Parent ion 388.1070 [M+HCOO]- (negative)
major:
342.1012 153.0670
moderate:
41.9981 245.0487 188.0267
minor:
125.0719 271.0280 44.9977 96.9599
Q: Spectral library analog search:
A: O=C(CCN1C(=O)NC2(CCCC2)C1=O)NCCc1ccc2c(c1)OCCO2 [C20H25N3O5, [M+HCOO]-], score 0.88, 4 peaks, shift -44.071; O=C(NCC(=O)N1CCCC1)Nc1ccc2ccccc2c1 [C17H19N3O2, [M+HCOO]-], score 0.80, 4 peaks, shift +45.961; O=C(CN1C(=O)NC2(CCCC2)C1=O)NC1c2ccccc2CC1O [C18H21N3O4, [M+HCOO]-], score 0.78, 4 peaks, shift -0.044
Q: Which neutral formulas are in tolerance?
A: C18H18ClN3O2 (+0.1 ppm), C13H23F2NO3S2 (+0.2 ppm), C8H16ClF2N9O2 (+1.3 ppm), C15H22Cl2F3N (+1.9 ppm); 31 CHNOPSFCl formulas within 5 ppm
Q: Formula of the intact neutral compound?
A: C18H18ClN3O2
Q: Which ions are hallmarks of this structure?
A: 41.9981 = cyanate
Q: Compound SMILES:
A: O=C(CNC(=O)c1cncc(-c2ccc(Cl)cc2)c1)NCC1CC1
Q: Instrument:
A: Orbitrap ID-X, MSn scans merged into one pseudo-MS2
Q: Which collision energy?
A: merged NCE 15/20/40/60
